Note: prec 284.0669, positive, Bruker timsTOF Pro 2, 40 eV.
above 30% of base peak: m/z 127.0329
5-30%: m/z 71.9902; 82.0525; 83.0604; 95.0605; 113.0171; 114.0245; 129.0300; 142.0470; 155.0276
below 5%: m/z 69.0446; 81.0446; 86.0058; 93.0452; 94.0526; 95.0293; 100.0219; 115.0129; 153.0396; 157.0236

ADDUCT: [M+H]+
FRAGMENTS: 127.0329 C5H7N2S+, 113.0171 C4H5N2S+, 83.0604 C4H7N2+
FORMULA: C12H11F2N3OS
SMILES: Cn1ccnc1SCC(=O)Nc1c(F)cccc1F
